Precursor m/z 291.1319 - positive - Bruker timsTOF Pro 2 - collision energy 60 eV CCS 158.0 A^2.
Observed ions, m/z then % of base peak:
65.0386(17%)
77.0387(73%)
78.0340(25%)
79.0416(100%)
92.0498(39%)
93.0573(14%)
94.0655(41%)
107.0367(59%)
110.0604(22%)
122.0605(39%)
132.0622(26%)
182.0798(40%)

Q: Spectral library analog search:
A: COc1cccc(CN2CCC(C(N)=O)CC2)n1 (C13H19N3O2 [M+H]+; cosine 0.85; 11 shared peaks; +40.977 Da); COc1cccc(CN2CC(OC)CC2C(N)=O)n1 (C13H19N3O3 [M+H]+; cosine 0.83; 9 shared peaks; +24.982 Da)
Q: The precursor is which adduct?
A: [M+H]+
Q: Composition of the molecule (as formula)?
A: C13H17F3N2O2
Q: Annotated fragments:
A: 182.0798 C7H11F3NO+; 132.0622 C6H8F2N+; 122.0605 C7H8NO+; 107.0367 C6H5NO+; 94.0655 C6H8N+; 92.0498 C6H6N+; 79.0416 C5H5N+; 77.0387 C6H5+
Q: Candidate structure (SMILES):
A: COc1cccc(CN2CCC(O)(C(F)(F)F)CC2)n1
